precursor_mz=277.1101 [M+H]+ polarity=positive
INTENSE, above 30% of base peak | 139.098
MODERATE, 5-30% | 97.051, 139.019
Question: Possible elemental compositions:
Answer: C15H17ClN2O (-0.4 ppm), C12H20O5S (-1.2 ppm), C13H13FN4O2 (+2.1 ppm), C6H18F2N6S2 (+9.3 ppm); 26 CHNOPSFCl formulas within 10 ppm
Question: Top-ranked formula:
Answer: C13H13FN4O2
Question: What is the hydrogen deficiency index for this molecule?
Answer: 9
Question: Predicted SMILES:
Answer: O=C(Nc1nnc2n1CCCC2)c1c(O)cccc1F
Question: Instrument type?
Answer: Bruker timsTOF Pro 2
Question: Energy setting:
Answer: 40 eV
Question: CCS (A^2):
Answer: 157.7
